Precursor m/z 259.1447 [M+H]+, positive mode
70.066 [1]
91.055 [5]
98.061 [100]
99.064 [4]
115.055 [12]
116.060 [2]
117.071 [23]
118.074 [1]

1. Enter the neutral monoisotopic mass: 258.1368
2. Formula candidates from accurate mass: C7H20ClFN6O (+1.2 ppm), C15H18N2O2 (+2.3 ppm), C10H19ClN6 (+5.6 ppm), C10H18F4N2O (+7.4 ppm); 13 CHNOPSFCl formulas within 10 ppm
3. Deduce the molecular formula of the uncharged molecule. C15H18N2O2
4. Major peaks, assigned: 117.071 C9H9+; 115.055 C9H7+; 98.061 C5H8NO+
5. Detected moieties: amide; lactam; benzene ring
6. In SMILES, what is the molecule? CN1C(=O)CCC1C(=O)NC1Cc2ccccc2C1
7. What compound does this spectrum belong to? N-(2,3-dihydro-1H-inden-2-yl)-1-methyl-5-oxopyrrolidine-2-carboxamide
8. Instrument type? Bruker timsTOF Pro 2
9. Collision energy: 40 eV
10. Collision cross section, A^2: 166.8
